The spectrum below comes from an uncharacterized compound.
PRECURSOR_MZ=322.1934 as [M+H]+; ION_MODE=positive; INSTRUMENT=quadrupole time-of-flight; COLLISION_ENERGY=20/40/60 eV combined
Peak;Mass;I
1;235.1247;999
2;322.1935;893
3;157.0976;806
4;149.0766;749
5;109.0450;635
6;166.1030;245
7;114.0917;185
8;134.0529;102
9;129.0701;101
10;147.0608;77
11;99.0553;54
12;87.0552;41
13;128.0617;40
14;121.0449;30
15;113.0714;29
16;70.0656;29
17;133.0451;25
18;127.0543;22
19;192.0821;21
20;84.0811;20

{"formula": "C17H24FN3O2", "smiles": "c1(C2CCCN2C(=O)NCCN2CCOCC2)cccc(F)c1"}
